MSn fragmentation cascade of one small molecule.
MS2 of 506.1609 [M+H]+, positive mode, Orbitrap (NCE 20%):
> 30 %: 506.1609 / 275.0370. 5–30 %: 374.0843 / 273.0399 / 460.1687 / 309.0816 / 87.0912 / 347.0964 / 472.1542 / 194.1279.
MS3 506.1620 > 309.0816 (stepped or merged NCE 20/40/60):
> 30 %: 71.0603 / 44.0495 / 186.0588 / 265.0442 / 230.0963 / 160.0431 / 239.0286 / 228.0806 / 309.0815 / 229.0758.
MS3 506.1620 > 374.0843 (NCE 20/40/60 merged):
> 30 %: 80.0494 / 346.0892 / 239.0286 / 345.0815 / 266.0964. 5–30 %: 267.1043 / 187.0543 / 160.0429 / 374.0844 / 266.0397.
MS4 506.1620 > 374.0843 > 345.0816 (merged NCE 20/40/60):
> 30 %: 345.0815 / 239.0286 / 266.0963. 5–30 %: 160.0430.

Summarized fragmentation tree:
C21H25FN7O5S+ -(C8H11N3O3)-> C13H14FN4O2S+
1. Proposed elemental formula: C21H24FN7O5S
2. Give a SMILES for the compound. CC(C)c1noc(C2CCN(c3ncnc(Nc4ccc(S(C)(=O)=O)cc4F)c3[N+](=O)[O-])CC2)n1
